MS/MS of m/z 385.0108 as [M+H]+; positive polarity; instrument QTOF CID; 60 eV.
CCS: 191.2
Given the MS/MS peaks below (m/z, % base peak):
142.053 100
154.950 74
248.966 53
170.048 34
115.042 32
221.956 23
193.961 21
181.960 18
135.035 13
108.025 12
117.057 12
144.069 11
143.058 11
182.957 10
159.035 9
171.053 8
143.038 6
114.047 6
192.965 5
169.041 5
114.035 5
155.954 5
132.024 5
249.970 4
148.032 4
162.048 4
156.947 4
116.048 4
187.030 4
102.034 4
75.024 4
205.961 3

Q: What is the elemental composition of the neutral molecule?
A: C17H10BrFN4O
Q: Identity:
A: 1-(3-bromophenyl)-N-(2-cyano-4-fluorophenyl)-1H-pyrazole-4-carboxamide
Q: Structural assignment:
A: N#Cc1cc(F)ccc1NC(=O)c1cnn(-c2cccc(Br)c2)c1
